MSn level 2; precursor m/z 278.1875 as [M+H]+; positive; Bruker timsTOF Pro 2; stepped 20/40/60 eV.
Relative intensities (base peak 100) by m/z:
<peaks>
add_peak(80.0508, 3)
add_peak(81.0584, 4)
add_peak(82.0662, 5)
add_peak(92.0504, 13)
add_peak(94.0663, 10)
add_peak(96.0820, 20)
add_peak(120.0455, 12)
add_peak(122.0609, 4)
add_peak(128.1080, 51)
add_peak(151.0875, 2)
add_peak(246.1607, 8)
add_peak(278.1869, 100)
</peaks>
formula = C15H23N3O2
smiles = c1(C(=O)N(C)CC2CC(OC)CN2C)cncc(C)c1
